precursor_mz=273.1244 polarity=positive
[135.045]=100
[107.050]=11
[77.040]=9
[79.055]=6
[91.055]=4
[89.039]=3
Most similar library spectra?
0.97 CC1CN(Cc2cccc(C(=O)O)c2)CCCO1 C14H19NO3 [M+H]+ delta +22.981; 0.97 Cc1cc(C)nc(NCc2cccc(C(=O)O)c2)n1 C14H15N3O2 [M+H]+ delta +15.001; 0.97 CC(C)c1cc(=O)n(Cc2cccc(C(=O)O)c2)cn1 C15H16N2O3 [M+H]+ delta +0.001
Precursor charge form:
[M+H]+
Elemental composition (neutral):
C15H16N2O3
Peak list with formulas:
135.045 C8H7O2+, 107.050 C7H7O+, 91.055 C7H7+, 79.055 C6H7+, 77.040 C6H5+
Suggested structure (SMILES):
CCc1ncn(Cc2cccc(C(=O)O)c2)c(=O)c1C
MS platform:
Bruker timsTOF Pro 2
Energy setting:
40 eV
CCS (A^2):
167.5
